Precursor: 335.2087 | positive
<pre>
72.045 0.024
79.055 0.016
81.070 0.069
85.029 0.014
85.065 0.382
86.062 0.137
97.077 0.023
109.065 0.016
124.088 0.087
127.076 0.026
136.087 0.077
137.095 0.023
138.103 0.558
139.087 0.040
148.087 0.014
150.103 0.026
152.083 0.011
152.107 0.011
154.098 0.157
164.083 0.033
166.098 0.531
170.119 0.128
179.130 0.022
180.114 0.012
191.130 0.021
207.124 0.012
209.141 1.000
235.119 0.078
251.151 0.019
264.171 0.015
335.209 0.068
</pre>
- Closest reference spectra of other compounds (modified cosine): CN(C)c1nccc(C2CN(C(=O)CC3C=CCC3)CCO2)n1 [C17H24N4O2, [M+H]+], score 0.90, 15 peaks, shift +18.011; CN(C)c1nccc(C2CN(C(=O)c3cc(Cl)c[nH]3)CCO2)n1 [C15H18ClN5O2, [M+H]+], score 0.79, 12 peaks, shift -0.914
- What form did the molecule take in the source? [M+H]+
- Candidate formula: C17H26N4O3
- Assign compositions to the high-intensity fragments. 209.141 C10H17N4O+, 166.098 C8H12N3O+, 154.098 C7H12N3O+, 138.103 C7H12N3+, 85.065 C5H9O+
- Please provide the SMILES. CN(C)c1nccc(C2CN(C(=O)CC3CCCCO3)CCO2)n1
- Instrument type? Bruker timsTOF Pro 2
- Which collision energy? 40 eV
- Collision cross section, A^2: 178.5
